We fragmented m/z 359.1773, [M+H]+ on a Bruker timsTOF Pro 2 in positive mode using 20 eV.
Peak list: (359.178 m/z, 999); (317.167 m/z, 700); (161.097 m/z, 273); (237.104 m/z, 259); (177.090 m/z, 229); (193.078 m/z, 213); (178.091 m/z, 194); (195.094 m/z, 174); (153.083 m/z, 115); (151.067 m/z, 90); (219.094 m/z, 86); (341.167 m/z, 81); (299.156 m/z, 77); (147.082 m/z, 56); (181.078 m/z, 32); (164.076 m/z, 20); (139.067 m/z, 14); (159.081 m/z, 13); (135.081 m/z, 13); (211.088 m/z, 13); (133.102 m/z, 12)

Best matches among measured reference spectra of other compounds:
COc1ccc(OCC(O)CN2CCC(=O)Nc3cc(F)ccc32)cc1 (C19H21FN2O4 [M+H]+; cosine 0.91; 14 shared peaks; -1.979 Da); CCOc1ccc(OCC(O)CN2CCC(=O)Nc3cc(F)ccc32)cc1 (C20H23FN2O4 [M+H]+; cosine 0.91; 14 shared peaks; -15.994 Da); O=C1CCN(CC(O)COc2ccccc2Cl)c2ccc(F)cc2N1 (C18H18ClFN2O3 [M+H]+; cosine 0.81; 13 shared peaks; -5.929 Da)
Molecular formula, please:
C20H23FN2O3
Which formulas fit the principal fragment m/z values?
317.167 C18H22FN2O2+; 237.104 C12H14FN2O2+; 177.090 C11H13O2+
What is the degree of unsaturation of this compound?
10
What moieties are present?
lactam, alcohol, aniline nitrogen, benzene ring, aryl fluoride
Suggested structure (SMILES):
Cc1ccc(OCC(O)CN2CCC(=O)Nc3cc(F)ccc32)c(C)c1
